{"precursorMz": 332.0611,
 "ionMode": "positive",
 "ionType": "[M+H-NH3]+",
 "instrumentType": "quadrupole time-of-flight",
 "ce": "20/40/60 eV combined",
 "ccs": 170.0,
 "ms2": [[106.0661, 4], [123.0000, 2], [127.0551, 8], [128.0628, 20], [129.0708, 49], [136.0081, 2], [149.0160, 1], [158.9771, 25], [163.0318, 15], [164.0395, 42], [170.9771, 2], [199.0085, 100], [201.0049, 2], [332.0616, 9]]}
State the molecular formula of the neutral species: C18H18Cl2N2O. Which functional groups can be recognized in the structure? amide; primary amine; benzene ring; aryl chloride. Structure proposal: NCc1ccc(NC(=O)C2(c3c(Cl)cccc3Cl)CCC2)cc1.
